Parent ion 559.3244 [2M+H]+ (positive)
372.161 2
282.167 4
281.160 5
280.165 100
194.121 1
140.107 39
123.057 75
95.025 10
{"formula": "C14H21N3O3", "fragments": "280.165 C14H22N3O3+, 140.107 C8H14NO+, 123.057 C6H7N2O+, 95.025 C4H3N2O+", "groups": "carboxylic acid; amide; piperidine; pyrazole", "smiles": "CCn1cc(C(=O)N2CCCCC2CCC(=O)O)cn1", "name": "3-[1-(1-ethyl-1H-pyrazole-4-carbonyl)piperidin-2-yl]propanoic acid", "instrument": "Bruker timsTOF Pro 2", "collision_energy": "40 eV", "ccs": "225.0"}
